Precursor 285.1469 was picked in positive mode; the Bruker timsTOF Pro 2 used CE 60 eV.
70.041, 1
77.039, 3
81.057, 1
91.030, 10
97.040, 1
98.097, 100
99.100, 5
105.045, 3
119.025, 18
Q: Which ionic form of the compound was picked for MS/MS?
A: [M+H]+
Q: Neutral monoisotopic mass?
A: 284.1386
Q: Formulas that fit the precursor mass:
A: C12H25ClO5 (+2.0 ppm), C11H25O6P (+2.6 ppm), C14H16N6O (+3.7 ppm), C10H22ClFN4O2 (-6.7 ppm); 28 CHNOPSFCl formulas within 10 ppm
Q: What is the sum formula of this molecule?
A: C14H16N6O
Q: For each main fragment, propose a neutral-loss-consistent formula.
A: 119.025 C6H3N2O+; 98.097 C6H12N+; 91.030 C5H3N2+
Q: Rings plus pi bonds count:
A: 10
Q: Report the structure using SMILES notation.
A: N#Cc1c[nH]c(C(=O)N2CCC(Cn3ccnn3)CC2)c1
